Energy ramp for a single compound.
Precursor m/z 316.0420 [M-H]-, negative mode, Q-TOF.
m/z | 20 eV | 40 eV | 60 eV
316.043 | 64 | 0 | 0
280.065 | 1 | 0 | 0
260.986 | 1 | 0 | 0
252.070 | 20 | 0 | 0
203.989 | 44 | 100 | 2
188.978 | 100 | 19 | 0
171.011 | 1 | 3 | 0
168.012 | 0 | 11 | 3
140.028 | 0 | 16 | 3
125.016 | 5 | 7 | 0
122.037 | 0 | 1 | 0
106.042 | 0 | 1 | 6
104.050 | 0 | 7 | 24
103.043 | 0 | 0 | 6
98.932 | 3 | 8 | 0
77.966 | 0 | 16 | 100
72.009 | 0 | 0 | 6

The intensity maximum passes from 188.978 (C7H6ClO2S-) at low energy to 77.966 (NO2S-) at high energy.
{"fragments": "252.070 C12H14NO3S-; 203.989 C7H7ClNO2S-; 188.978 C7H6ClO2S-; 168.012 C7H6NO2S-; 77.966 NO2S-", "formula": "C13H16ClNO4S", "smiles": "CC(=C)CC(NS(=O)(=O)c1ccc(C)cc1Cl)C(=O)O"}
